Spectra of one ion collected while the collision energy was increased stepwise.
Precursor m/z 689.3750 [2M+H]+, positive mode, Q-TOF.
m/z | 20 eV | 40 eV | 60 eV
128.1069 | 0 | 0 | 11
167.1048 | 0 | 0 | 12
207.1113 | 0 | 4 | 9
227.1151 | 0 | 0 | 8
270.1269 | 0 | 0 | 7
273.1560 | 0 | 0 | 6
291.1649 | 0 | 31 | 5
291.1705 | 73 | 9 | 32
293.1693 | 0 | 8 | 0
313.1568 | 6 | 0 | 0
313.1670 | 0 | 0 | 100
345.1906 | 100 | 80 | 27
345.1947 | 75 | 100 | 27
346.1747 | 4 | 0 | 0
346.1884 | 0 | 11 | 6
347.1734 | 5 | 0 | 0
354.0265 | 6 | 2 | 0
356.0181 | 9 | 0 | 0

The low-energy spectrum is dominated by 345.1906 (C18H25N4O3+), the high-energy spectrum by 313.1670 (C17H21N4O2+).
- Assign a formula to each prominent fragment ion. 345.1906 C18H25N4O3+, 313.1670 C17H21N4O2+, 128.1069 C7H14NO+
- State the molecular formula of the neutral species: C18H24N4O3
- Structure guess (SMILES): COCCN1C(=O)NC2CN(Cc3ccc(C#N)c(OC)c3)CCC21
